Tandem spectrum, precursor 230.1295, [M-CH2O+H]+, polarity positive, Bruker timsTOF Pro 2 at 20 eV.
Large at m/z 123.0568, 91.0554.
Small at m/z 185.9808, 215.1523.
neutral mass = 259.1321
formula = C14H17N3O2
smiles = c1cc(CNC(=O)c2cc(C)n(C)n2)cc(OC)c1
